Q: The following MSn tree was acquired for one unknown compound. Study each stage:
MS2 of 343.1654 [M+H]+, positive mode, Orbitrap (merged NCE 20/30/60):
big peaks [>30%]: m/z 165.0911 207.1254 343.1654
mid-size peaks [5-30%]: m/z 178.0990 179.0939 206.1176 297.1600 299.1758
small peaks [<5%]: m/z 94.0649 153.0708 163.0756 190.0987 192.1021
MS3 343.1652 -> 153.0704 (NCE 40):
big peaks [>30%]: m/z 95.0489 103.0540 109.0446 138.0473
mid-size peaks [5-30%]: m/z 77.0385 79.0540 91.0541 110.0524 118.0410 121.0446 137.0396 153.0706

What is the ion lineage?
C19H23N2O4+ -(C7H14N2O4)-> C12H9+
1. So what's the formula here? C19H22N2O4
2. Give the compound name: 2-(7,8-dimethoxy-2,3,4,5-tetrahydro-1H-3-benzazepin-3-yl)-2-(pyridin-3-yl)acetic acid
3. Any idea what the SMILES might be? COc1cc2c(cc1OC)CCN(C(C(=O)O)c1cccnc1)CC2
